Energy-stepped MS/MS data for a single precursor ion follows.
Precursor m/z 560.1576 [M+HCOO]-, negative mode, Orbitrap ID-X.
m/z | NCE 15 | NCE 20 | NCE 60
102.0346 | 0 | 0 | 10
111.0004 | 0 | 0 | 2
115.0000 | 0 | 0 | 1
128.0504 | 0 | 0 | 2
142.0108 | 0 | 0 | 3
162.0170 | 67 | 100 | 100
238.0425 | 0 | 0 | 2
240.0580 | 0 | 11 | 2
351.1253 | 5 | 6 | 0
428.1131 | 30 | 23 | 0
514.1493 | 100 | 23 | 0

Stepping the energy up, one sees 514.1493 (C27H24ClF3N3O2-) lose its lead to 162.0170 (C6H3F3NO-).
{"formula": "C27H25ClF3N3O2", "smiles": "CC(NC(=O)C(C)(C)Oc1ccc(C(F)(F)F)cn1)C(Cc1ccc(Cl)cc1)c1cccc(C#N)c1"}
